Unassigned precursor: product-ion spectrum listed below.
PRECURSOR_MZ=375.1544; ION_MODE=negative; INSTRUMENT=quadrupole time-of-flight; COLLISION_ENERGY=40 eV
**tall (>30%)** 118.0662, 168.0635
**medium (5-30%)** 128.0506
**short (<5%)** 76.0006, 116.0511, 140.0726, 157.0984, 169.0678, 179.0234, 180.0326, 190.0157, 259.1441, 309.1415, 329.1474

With [M+HCOO]- as the ion type, we get M = 375.1544 - 44.9982 = 330.1562.
formula_candidates=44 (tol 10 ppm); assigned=C16H21F3N2O2; error=+2.1 ppm; rdbe=6
Breaking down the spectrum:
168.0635 C9H8F2N-, loss of C8H14FNO4
128.0506 C9H6N-, loss of C8H16F3NO4
118.0662 C8H8N-, loss of C9H14F3NO4
Proposed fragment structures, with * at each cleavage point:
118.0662 *NC(*)Cc1ccccc1
This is 3-(4-hydroxycyclohexyl)-1-(1,1,1-trifluoro-3-phenylpropan-2-yl)urea (C16H21F3N2O2): C(Cc1ccccc1)(NC(=O)NC1CCC(O)CC1)C(F)(F)F
Note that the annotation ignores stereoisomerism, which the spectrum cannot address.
